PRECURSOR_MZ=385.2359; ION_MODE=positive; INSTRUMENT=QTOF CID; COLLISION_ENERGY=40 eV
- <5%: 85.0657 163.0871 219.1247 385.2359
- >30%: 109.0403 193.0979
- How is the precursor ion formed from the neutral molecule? [M+H]+
- Which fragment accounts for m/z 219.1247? C11H15N4O+
- Single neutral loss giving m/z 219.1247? C9H14N2O
- Which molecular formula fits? C20H28N6O2
- Structure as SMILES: Cc1ccc(N2CCCN(C(=O)c3cnn(C4CCOCC4)c3C)CC2)nn1
